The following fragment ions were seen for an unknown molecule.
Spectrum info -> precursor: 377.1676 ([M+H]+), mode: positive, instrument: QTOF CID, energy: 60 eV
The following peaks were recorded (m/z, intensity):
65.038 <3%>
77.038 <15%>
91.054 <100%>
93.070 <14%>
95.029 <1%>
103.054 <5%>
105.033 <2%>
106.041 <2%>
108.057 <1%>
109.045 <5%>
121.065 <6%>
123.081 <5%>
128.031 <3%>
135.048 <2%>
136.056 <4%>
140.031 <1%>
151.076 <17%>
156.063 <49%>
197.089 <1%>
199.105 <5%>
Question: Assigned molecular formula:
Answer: C20H22F2N2O3
Question: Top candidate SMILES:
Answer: COc1cccc(OC)c1CC(=O)N1CCN(c2c(F)cccc2F)CC1
